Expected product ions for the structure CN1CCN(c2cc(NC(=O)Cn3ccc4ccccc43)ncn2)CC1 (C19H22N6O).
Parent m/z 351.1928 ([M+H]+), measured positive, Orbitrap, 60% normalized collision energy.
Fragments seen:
low abundance (<5%):
58.065 [C3H8N+],84.080 [C5H10N+],136.050 [C6H6N3O+],163.098 [C8H11N4+],194.140 [C9H16N5+],206.140 [C10H16N5+]
less abundant (5-30%):
137.082 [C6H9N4+],149.082 [C7H9N4+],177.077 [C8H9N4O+],234.135 [C11H16N5O+]
abundant (>30%):
130.065 [C9H8N+]
